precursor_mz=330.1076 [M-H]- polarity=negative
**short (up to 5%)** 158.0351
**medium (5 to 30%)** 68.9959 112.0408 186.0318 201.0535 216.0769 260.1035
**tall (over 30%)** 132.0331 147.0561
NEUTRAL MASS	331.1144
FORMULA	C14H16F3N3O3
FRAGMENTS	260.1035 C13H14N3O3-, 216.0769 C11H10N3O2-, 147.0561 C8H7N2O-, 132.0331 C7H4N2O-, 68.9959 CF3-
RDBE	7
NAME	7-methoxy-N-(4,4,4-trifluoro-3-hydroxy-2-methylbutan-2-yl)imidazo[1,2-a]pyridine-3-carboxamide
SMILES	COc1ccn2c(C(=O)NC(C)(C)C(O)C(F)(F)F)cnc2c1
INSTRUMENT	Bruker timsTOF Pro 2
COLLISION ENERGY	40 eV
CCS	171.7
